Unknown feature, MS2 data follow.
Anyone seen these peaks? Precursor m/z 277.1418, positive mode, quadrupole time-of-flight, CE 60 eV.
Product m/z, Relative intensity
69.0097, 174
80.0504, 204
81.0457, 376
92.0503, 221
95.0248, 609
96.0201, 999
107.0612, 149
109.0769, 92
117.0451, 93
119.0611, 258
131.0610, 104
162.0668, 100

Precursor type [M+H]+; M(neutral) = 277.1418 - 1.0073 = 276.1345 Da.
The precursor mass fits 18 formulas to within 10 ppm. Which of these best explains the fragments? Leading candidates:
C9H17FN6O3 -0.3 ppm, 78%
C10H21N4O3P -2.2 ppm, 78%
C12H16N6O2 +3.8 ppm, 95%
C7H17ClN10 +6.9 ppm, 78%
Fragment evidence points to C12H16N6O2; deviation +3.8 ppm, 8 rings plus double bonds.
Diagnostic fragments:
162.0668 C8H8N3O+, loss of C4H9N3O
131.0610 C8H7N2+, loss of C4H10N4O2
119.0611 C7H7N2+, loss of C5H10N4O2
107.0612 C6H7N2+, loss of C6H10N4O2
96.0201 C3H2N3O+, loss of C9H15N3O
95.0248 C4H3N2O+, loss of C8H14N4O
92.0503 C6H6N+, loss of C6H11N5O2
81.0457 C4H5N2+, loss of C8H12N4O2
80.0504 C5H6N+, loss of C7H11N5O2
Fragmentation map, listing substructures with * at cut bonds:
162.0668 *Cn1nccc1C1OCCC1N*
107.0612 *C(*)c1ccnn1CC
96.0201 *C(=O)c1nc[nH]n1
81.0457 *Cn1nccc1*
Answer: C12H16N6O2, CCn1nccc1C1OCCC1NC(=O)c1nc[nH]n1
